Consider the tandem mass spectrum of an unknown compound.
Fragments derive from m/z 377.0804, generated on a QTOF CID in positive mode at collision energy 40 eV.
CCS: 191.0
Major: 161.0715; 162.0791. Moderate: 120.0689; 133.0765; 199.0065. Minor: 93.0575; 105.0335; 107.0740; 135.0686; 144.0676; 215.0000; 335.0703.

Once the [M+H]+ adduct is accounted for, M = 377.0804 - 1.0073 = 376.0731 Da.
172 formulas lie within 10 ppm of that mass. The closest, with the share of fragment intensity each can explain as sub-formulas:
C15H10F2N6O4 -0.1 ppm, 100%
C17H16N2O6S +0.6 ppm, 100%
C13H13ClN10S -0.7 ppm, 100%
C20H13ClN4O2 +1.1 ppm, 100%
Fragments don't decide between C17H16N2O6S and C15H10F2N6O4 here. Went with C17H16N2O6S (+0.6 ppm, RDBE 11).
Subformula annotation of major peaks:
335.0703 C15H15N2O5S+, loss of C2H2O
199.0065 C8H7O4S+, loss of C9H10N2O2
162.0791 C9H10N2O+, loss of C8H7O5S
161.0715 C9H9N2O+, loss of C8H8O5S
133.0765 C8H9N2+, loss of C9H8O6S
120.0689 C7H8N2+, loss of C10H9O6S
Substructures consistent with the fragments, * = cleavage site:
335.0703 *Cc1cc(NS(=O)(=O)c2cc(C(=O)O)ccc2OC)ccc1N*
199.0065 *C(=O)c1ccc(OC)c(S(*)(=O)=O)c1
162.0791 *Nc1ccc2c(c1)CCC(=O)N2
161.0715 *Nc1ccc2c(c1)CCC(=O)N2
Our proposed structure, COc1ccc(C(=O)O)cc1S(=O)(=O)Nc1ccc2c(c1)CCC(=O)N2, matches the formula C17H16N2O6S.
